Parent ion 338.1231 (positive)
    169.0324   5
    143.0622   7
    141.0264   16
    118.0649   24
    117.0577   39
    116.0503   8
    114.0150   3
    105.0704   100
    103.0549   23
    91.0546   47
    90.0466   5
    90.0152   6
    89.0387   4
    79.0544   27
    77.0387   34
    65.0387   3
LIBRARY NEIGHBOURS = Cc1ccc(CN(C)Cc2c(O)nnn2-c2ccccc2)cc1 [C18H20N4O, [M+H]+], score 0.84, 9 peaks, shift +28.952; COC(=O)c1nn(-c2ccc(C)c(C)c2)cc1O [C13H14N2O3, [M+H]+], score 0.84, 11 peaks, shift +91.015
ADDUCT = [M+H]+
NEUTRAL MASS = 337.1150
FORMULA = C15H14F3N5O
FRAGMENTS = 118.0649 C8H8N+; 105.0704 C8H9+; 91.0546 C7H7+; 79.0544 C6H7+; 77.0387 C6H5+
SMILES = FC(F)(F)c1nnc2ccc(NCc3ccccc3COC)nn12
INSTRUMENT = Bruker timsTOF Pro 2
COLLISION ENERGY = 60 eV
CCS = 173.7
